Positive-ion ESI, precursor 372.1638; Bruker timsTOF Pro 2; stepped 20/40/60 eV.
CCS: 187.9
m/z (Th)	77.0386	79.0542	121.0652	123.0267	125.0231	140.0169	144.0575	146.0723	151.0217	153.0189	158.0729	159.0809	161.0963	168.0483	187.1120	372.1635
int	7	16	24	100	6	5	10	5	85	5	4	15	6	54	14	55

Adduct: [M+H]+
Formula: C21H25NO3S
Smiles: COc1ccc(C2(CNC(=O)c3sccc3C3CC3)CCOCC2)cc1
